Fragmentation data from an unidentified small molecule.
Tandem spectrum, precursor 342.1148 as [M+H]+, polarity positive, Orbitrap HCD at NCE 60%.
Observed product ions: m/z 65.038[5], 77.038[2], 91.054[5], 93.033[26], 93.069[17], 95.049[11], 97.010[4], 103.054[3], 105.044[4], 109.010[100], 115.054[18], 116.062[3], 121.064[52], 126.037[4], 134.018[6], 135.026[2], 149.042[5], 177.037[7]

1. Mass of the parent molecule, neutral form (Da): 341.1086
2. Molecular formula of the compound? C19H19NO3S
3. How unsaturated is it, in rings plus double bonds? 11
4. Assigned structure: N(CC(c1ccsc1)c1ccco1)C(=O)C(C)Oc1ccccc1
